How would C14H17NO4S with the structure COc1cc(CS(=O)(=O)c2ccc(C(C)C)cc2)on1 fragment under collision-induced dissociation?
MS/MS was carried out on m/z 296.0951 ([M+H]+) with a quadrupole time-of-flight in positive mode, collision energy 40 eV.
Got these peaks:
+++, 30-100%: 98.024 [C4H4NO2+]; 113.047 [C5H7NO2+]
++, 5-30%: 68.998 [C3HO2+]; 84.045 [C4H6NO+]; 112.040 [C5H6NO2+]
+, 0-5%: 91.055 [C7H7+]; 118.078 [C9H10+]; 128.034; 152.029 [C8H8OS+]; 167.053 [C9H11OS+]
Collision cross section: 173.8
